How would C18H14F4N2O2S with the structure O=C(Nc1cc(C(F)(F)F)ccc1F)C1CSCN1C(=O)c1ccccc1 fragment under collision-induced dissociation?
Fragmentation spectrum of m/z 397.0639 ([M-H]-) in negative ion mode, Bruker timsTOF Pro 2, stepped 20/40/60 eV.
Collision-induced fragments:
146.0047 141
166.0110 268
178.0289 68
186.0174 867
210.0169 53
244.0053 168
331.0703 999
397.0640 393
Collision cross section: 185.8
